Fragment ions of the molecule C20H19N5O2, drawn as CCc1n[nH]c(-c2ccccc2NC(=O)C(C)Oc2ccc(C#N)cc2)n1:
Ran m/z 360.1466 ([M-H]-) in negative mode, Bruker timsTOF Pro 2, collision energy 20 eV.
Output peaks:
strong (>30%): 118.030 [C7H4NO-] 288.126 [C17H14N5-] 360.146 [C20H18N5O2-]
medium (5-30%): 241.109 [C13H13N4O-]
weak (<5%): 117.046 187.099 [C10H11N4-] 188.083 213.114 [C12H13N4-]
CCS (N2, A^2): 190.1
